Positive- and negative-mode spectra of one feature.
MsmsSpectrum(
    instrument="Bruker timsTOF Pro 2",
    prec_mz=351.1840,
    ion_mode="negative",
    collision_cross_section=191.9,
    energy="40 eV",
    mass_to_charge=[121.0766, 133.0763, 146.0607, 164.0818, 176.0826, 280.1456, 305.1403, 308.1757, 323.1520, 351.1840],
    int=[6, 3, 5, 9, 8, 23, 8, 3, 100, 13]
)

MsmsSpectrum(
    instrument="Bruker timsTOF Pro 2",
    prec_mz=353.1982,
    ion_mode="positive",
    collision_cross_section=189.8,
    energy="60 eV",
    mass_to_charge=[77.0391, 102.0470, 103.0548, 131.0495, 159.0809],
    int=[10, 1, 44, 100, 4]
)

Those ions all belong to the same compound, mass 352.1913 from 351.1840 as [M-H]-, 352.1909 from 353.1982 as [M+H]+.
formula: C20H24N4O2
fragments: from the [M+H]+ precursor, 159.0809 C11H11O+; 131.0495 C9H7O+; 103.0548 C8H7+; 77.0391 C6H5+
smiles: NC(=O)c1c[nH]nc1C1CCCN(C(=O)c2ccc(C3CCC3)cc2)C1
